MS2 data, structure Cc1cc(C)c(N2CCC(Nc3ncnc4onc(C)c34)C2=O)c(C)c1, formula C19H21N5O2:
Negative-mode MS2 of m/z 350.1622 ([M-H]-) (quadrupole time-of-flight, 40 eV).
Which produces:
mz 148.039 intens 0.36; mz 149.047 intens 0.48 C6H5N4O-; mz 174.055 intens 0.38; mz 175.061 intens 0.28 C8H7N4O-; mz 187.062 intens 1.00 C9H7N4O-; mz 189.079 intens 0.20 C9H9N4O-; mz 201.042 intens 0.16 C9H5N4O2-; mz 216.065 intens 0.27 C10H8N4O2-
CCS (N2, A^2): 188.3
